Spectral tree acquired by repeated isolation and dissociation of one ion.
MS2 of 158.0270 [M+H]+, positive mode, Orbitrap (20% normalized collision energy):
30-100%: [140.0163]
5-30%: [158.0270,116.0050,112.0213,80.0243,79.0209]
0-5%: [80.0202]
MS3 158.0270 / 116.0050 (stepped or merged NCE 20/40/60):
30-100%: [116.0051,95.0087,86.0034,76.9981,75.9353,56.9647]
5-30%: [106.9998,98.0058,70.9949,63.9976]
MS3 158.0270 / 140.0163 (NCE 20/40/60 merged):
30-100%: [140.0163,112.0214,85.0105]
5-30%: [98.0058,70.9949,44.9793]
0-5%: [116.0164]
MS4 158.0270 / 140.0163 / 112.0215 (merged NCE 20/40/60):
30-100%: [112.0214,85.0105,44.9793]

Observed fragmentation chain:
C6H8NO2S+, minus H2O gives C6H6NOS+, minus CO gives C5H6NS+
FORMULA	C6H7NO2S
SMILES	O=C(O)CCc1cscn1
